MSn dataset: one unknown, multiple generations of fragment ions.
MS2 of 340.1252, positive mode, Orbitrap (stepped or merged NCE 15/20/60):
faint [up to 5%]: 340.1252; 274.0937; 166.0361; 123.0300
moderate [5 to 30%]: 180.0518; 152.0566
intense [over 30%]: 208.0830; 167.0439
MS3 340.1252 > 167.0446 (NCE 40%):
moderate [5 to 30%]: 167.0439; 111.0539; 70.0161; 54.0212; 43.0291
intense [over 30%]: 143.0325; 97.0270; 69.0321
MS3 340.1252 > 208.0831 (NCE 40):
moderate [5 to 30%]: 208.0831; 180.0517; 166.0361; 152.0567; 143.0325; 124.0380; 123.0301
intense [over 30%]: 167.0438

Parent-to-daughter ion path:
C13H18N5O6+ -(C5H8O4)-> C8H10N5O2+
1. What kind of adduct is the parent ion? [M+H]+
2. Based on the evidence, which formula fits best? C13H17N5O6
3. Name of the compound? 2-amino-9-[(2R,3R,4S,5R)-3,4-dihydroxy-5-(hydroxymethyl)oxolan-2-yl]-6-hydroxy-7-prop-2-enylpurin-8-one
4. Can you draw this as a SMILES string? OC1C(O)C(CO)OC1n1c(=O)n(CC=C)c2c(=O)nc(N)[nH]c21
